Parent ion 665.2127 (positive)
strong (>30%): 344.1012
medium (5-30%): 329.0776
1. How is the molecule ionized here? [2M+Na]+
2. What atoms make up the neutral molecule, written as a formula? C18H15N3O3
3. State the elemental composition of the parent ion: C36H30N6NaO6+
4. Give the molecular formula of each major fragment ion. 344.1012 C18H15N3NaO3+
5. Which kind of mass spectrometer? Bruker timsTOF Pro 2
6. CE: 60 eV
7. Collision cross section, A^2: 253.2
